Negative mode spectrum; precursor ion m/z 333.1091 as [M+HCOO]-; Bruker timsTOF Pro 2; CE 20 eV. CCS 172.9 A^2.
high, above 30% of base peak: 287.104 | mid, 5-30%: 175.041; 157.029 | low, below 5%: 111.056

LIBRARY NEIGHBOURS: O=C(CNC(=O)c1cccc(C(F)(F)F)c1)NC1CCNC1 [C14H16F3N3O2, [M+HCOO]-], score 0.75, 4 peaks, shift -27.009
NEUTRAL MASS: 288.1110
FORMULA: C15H16N2O4
GROUPS: amide; benzene ring; morpholine; furan
SMILES: o1cc(CC(=O)N2CCOCC2C(N)=O)c2ccccc12
